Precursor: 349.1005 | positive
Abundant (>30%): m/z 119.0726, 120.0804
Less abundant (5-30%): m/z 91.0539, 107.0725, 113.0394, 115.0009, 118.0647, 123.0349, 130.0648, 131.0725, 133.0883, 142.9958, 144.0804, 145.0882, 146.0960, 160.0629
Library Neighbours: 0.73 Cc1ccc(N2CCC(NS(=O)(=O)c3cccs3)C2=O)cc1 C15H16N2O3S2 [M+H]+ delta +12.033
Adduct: [M+H]+
Neutral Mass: 348.0944
Formula: C17H17FN2O3S
Rdbe: 10
Smiles: O=C1C(NS(=O)(=O)c2cccc(F)c2)CCN1c1ccc(C)cc1
Name: 3-FLUORO-N-[1-(4-METHYLPHENYL)-2-OXOPYRROLIDIN-3-YL]BENZENE-1-SULFONAMIDE
Instrument: Orbitrap ID-X
Collision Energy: 60% (normalized)
